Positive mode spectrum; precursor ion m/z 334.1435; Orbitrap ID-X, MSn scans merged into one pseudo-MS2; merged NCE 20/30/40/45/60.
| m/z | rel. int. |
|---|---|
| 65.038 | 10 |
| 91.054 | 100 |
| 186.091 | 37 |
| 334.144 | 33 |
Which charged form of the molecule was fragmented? [M+H]+
Elemental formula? C21H19NO3
Degree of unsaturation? 13
Any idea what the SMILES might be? O=C1C=CC2C(c3cccc4c3OCO4)CC1N2Cc1ccccc1
